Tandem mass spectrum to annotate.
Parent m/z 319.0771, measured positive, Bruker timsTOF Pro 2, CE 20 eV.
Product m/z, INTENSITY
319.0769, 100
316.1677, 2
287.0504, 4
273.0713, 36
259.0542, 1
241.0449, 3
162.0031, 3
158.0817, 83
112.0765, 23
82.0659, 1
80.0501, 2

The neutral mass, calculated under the [M+H]+ assumption, is 319.0771 - 1.0073 = 318.0698 Da.
Considering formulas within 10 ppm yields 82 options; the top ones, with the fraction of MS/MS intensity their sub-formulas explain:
C11H14N2O9 -0.3 ppm, 99%
C7H10F4N6O4 -0.4 ppm, 99%
C12H15FN2O5S +3.9 ppm, 99%
Coverage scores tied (C12H15FN2O5S, C11H14N2O9); formula set to C12H15FN2O5S (+3.9 ppm, RDBE 6).
Fragment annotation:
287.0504 C11H12FN2O4S+, loss of methanol (CH4O)
273.0713 C11H14FN2O3S+, loss of formic acid (or H2O + CO) (CH2O2)
241.0449 C10H10FN2O2S+, loss of C2H6O3
158.0817 C7H12NO3+, loss of C5H4FNO2S
112.0765 C6H10NO+, loss of C6H6FNO4S
Fragmentation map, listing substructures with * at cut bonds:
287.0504 *CC1(C(=O)O)CCCN1S(=O)(=O)c1cncc(F)c1
273.0713 *C1(COC)CCCN1S(=O)(=O)c1cncc(F)c1
241.0449 *CC1(*)CCCN1S(=O)(=O)c1cncc(F)c1
158.0817 *N1CCCC1(COC)C(=O)O
In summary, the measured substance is COCC1(C(=O)O)CCCN1S(=O)(=O)c1cncc(F)c1, of composition C12H15FN2O5S.
